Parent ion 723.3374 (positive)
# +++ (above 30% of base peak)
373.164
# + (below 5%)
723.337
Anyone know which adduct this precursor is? [2M+Na]+. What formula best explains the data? C20H22N4O2. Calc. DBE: 12. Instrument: Bruker timsTOF Pro 2. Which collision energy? 20 eV. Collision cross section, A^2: 272.5.
